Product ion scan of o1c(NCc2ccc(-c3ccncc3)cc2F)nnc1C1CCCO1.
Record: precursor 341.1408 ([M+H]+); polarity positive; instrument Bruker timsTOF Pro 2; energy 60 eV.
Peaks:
159.0613 = 4
167.0730 = 3
172.0561 = 8 C11H7FN+
174.0717 = 3 C11H9FN+
185.0640 = 11 C12H8FN+
186.0719 = 25 C12H9FN+
187.0799 = 100 C12H10FN+
201.0828 = 6 C12H10FN2+
CCS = 194.8
